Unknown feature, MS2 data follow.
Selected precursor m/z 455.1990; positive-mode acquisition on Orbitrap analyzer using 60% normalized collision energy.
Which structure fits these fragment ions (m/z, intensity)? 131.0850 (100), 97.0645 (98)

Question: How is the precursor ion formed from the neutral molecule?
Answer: [M+H]+
Question: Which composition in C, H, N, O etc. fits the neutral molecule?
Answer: C24H32ClFO5
Question: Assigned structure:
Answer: C1C2C3CCC4=CC(=O)CCC4(C)C3(F)C(O)CC2(C)C2(C(=O)CCl)OC(C)(C)OC12
Question: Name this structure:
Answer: halcinonide
